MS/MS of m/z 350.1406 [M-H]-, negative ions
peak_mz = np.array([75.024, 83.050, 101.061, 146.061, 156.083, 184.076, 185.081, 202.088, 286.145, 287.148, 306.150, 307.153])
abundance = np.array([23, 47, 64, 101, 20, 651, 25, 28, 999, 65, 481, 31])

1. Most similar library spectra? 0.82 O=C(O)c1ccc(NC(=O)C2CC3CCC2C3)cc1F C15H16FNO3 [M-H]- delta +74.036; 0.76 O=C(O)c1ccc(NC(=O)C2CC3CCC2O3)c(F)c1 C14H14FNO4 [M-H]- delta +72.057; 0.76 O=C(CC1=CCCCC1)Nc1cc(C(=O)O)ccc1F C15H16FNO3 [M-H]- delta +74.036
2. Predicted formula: C18H22FNO5
3. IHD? 8
4. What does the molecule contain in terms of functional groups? carboxylic acid; amide; benzene ring; piperidine; aryl fluoride
5. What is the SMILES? O=C(O)c1ccc(C(=O)N2CCC(OCC3CCOC3)CC2)c(F)c1
6. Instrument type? Bruker timsTOF Pro 2
7. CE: 40 eV
8. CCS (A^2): 210.8
